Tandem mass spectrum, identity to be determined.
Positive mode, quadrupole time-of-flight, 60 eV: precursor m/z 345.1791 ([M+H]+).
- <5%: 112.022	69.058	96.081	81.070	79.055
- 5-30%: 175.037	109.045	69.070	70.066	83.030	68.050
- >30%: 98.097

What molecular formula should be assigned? C17H23F3N2O2. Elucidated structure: c1(CNC2CCN(C(=O)CC)CC2C)cccc(OC(F)(F)F)c1.
